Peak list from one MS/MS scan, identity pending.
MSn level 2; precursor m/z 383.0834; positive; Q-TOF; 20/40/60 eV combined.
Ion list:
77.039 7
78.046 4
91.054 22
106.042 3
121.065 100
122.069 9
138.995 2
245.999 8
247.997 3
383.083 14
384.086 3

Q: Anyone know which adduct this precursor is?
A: [M+H]+
Q: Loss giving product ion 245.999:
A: C8H11NO
Q: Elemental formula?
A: C17H19ClN2O4S
Q: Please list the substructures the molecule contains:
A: amide; methoxy; sulfonamide; benzene ring; aryl chloride
Q: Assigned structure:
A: COc1cccc(CNC(=O)c2cc(S(=O)(=O)N(C)C)ccc2Cl)c1
